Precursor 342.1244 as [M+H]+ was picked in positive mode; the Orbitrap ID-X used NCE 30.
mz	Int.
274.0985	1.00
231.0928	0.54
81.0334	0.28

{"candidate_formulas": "C18H16FN3O3 (-1.3 ppm), C13H25ClFN3S2 (+2.6 ppm), C20H20ClNO2 (-3.3 ppm); 33 CHNOPSFCl formulas within 5 ppm", "formula": "C18H16FN3O3", "fragments": "274.0985 C14H13FN3O2+, 231.0928 C13H12FN2O+, 81.0334 C5H5O+", "smiles": "CN1C(=O)NC(c2ccc(F)cc2)C2=C1CN(Cc1ccco1)C2=O"}
